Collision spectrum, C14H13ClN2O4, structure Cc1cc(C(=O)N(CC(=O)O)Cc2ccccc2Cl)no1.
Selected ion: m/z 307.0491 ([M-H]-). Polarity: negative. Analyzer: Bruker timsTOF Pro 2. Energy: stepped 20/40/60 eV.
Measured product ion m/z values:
mz,intensity,formula
82.030,100,C4H4NO-
94.030,3,C5H4NO-
96.046,49,
125.016,11,C7H6Cl-
138.043,57,C6H6N2O2-
170.060,5,
206.038,12,
307.050,66,C14H12ClN2O4-
